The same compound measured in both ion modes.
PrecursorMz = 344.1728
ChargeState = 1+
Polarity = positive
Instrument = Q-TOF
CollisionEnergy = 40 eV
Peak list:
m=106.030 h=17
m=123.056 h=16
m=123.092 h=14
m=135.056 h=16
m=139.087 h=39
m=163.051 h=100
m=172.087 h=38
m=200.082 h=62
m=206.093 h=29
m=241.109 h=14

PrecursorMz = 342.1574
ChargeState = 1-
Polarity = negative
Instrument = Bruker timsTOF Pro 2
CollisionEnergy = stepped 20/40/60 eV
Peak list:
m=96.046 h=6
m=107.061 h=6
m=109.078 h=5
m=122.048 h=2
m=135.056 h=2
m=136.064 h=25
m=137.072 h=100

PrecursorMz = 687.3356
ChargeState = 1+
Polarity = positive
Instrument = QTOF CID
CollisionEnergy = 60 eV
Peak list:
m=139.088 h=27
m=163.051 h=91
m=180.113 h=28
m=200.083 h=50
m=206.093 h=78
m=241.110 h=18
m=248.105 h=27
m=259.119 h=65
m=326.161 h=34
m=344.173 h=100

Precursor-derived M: 343.1655 from 344.1728 as [M+H]+, 343.1647 from 342.1574 as [M-H]-, 343.1642 from 687.3356 as [2M+H]+.
1. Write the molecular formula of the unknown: C17H21N5O3
2. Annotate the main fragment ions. from the [2M+H]+ precursor, 344.173 C17H22N5O3+; 259.119 C13H15N4O2+; 206.093 C10H12N3O2+; 200.083 C11H10N3O+; 163.051 C8H7N2O2+
3. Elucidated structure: CNC(=O)c1ccc(C(=O)N2CCOCC2c2c(C)n[nH]c2C)cn1
4. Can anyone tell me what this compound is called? 5-[3-(3,5-dimethyl-1H-pyrazol-4-yl)morpholine-4-carbonyl]-N-methylpyridine-2-carboxamide
